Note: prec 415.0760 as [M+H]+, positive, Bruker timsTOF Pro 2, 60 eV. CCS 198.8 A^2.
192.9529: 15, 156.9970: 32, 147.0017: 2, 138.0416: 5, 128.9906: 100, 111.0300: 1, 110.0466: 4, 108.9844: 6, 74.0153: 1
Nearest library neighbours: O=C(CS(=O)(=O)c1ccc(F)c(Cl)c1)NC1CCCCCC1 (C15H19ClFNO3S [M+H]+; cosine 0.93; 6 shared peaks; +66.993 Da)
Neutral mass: 414.0677
Formulas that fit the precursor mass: C15H16ClFN6O3S (+2.4 ppm), C15H25Cl2N2O3PS (-3.2 ppm), C29H9F3 (+7.5 ppm), C19H10N8O2S (+9.6 ppm); 285 CHNOPSFCl formulas within 10 ppm
Composition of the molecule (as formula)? C15H16ClFN6O3S
Can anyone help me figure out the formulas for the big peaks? 192.9529 C6H3ClFO2S+; 138.0416 C4H4N5O+; 128.9906 C6H3ClF+; 110.0466 C3H4N5+; 108.9844 C6H2Cl+
In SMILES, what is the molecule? CC(C)CC(NS(=O)(=O)c1ccc(F)c(Cl)c1)c1nc(-c2nnc[nH]2)no1
